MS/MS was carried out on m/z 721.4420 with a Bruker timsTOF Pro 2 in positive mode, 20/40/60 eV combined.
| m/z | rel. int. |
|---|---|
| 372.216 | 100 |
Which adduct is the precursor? [2M+Na]+. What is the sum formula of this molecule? C20H31NO4.
